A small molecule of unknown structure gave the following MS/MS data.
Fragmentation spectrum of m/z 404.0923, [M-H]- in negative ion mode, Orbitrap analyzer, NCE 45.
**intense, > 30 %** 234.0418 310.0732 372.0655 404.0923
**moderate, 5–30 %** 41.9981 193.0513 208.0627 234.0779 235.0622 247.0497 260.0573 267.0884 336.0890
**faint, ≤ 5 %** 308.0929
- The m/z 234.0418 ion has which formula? C12H4N5O-
- Losses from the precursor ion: CH4O (methanol) to 372.0655
- Substructure-indicative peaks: 41.9981 = cyanate
- What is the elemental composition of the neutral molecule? C21H16ClN5O2
- RDBE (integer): 16
- Moieties: amide; methoxy; nitrile; benzene ring; aryl chloride
- Report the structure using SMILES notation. COCCn1c(NC(=O)c2ccccc2Cl)c(C#N)c2nc3ccccc3nc21
